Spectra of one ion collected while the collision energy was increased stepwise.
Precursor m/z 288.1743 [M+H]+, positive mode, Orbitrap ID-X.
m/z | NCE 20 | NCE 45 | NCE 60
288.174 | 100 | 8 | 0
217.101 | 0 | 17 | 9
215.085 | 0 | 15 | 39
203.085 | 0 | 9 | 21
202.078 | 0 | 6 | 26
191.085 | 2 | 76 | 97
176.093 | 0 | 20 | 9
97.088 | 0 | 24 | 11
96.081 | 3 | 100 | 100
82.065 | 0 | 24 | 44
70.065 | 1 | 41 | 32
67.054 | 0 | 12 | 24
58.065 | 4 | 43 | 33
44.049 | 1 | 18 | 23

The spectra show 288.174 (C21H22N+) as the strongest signal at low energy, with 96.081 (C6H10N+) taking its place at high energy.
fragments: 217.101 C17H13+, 215.085 C17H11+, 203.085 C16H11+, 202.078 C16H10+, 191.085 C15H11+, 97.088 C6H11N+, 96.081 C6H10N+, 82.065 C5H8N+
formula: C21H21N
smiles: CN1CCC(=C2c3ccccc3C=Cc3ccccc32)CC1
name: Cyproheptadine
